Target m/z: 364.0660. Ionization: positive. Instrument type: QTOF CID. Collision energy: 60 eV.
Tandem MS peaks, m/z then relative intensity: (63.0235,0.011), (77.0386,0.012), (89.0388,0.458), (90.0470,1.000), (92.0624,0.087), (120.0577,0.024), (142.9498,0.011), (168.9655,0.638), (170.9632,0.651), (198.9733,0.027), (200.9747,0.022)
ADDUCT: [M+H]+
FORMULA: C16H18BrN3O2
SMILES: c1(Br)ccc(OC)c(CN(C)C(=O)c2cc(C3CC3)[nH]n2)c1
